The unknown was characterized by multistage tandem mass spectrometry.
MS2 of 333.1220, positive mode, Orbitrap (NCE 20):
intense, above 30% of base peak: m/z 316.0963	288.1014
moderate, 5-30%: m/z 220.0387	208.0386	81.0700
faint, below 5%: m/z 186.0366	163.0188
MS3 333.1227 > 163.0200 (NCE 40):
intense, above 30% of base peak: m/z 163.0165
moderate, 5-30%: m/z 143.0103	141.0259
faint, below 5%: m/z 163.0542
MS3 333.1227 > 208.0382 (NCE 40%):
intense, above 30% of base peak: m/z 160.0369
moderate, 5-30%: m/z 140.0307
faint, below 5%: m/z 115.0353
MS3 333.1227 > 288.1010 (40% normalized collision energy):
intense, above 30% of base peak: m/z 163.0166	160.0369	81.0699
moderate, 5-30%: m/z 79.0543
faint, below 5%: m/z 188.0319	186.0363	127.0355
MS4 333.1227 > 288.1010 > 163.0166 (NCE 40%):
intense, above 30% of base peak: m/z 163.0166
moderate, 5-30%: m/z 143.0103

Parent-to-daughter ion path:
C15H17F4N2O2+ -(C7H11NO)-> C8H6F4NO+
C15H17F4N2O2+ -(CH3NO)-> C14H14F4NO+ -(C7H11NO)-> C7H3F4+
adduct	[M+H]+
formula	C15H16F4N2O2
smiles	NC(=O)C1(CNC(=O)C(F)(F)c2c(F)cccc2F)CCCC1
